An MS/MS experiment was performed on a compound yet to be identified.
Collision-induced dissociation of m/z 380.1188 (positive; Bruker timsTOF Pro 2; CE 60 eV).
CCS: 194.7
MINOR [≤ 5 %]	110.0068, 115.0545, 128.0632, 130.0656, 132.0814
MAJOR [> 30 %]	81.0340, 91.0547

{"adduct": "[M+H]+", "neutral_mass": "379.1103", "fragments": "91.0547 C7H7+; 81.0340 C5H5O+", "diagnostic_ions": "91.0547 = benzyl/tropylium", "formula": "C19H17N5O2S", "groups": "amide; benzene ring; furan; thiophene", "smiles": "O=C(Cn1nnc(-c2cccs2)n1)N(Cc1ccccc1)Cc1ccco1", "name": "N-benzyl-N-[(furan-2-yl)methyl]-2-[5-(thiophen-2-yl)-2H-1,2,3,4-tetrazol-2-yl]acetamide"}
